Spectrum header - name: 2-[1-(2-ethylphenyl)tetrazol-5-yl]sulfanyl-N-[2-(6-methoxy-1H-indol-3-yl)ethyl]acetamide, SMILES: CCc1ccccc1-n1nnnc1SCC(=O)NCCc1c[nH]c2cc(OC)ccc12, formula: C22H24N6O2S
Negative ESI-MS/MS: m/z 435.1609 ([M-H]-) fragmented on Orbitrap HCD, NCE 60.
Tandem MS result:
mz: 145.0760 | y: 100 / mz: 130.0526 | y: 26 / mz: 42.0092 | y: 8 / mz: 90.0011 | y: 4 / mz: 144.0444 | y: 3 / mz: 41.9979 | y: 3
